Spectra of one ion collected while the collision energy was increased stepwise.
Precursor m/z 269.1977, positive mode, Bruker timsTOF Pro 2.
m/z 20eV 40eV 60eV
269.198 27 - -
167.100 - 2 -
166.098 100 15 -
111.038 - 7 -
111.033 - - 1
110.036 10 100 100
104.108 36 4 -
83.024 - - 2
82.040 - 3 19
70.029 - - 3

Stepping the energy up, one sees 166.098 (C8H12N3O+) lose its lead to 110.036 (C4H4N3O+).
{"adduct": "[M+H]+", "fragments": "166.098 C8H12N3O+, 110.036 C4H4N3O+, 104.108 C5H14NO+, 82.040 C3H4N3+", "formula": "C13H24N4O2", "smiles": "CC(C)Cn1cc(NC(=O)N(CCO)C(C)C)cn1", "name": "3-(2-hydroxyethyl)-1-[1-(2-methylpropyl)-1H-pyrazol-4-yl]-3-(propan-2-yl)urea"}
